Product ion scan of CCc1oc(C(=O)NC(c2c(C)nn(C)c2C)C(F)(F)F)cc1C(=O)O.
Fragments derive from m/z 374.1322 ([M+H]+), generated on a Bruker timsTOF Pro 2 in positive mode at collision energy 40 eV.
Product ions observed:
**tall (>30%)** 191.080
**medium (5-30%)** 167.034, 141.083
**short (<5%)** 171.074
Collision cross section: 188.9
